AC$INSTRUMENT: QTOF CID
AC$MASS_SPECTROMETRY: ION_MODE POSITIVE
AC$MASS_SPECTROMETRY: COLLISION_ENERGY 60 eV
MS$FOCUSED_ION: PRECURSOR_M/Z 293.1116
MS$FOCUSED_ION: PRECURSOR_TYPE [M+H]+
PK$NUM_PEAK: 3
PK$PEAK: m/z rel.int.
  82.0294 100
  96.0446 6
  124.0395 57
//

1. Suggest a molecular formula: C12H15F3N2O3
2. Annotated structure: Cc1nc(C(=O)N2CCCC(O)(C(F)(F)F)C2)c(C)o1
